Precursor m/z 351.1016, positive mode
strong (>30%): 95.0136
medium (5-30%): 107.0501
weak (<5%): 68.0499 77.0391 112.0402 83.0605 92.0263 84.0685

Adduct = [M+H]+
Formula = C16H18N2O5S
Smiles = COc1cccc(S(=O)(=O)N2CCN(C(=O)c3ccco3)CC2)c1
Instrument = Bruker timsTOF Pro 2
Collision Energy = 40 eV
Ccs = 178.7
